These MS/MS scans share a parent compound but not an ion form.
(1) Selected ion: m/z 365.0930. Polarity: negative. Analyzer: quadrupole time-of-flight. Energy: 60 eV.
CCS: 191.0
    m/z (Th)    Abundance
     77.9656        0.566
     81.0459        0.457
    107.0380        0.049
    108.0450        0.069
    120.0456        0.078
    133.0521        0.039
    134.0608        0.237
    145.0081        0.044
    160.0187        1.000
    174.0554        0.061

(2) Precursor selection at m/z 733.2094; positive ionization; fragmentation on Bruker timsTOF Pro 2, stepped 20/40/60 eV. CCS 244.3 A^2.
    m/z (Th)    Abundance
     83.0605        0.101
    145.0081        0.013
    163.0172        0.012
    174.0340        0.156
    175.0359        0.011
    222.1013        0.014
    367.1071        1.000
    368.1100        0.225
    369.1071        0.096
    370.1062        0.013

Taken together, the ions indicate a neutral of 366.1003 from 365.0930 as [M-H]-; 366.1011 from 733.2094 as [2M+H]+.
formula: C15H18N4O5S
fragments: from the [2M+H]+ precursor, 367.1071 C15H19N4O5S+; 83.0605 C4H7N2+
smiles: O=S(=O)(NCC(=O)Nc1ccc2c(c1)OCCCO2)c1cn(C)cn1
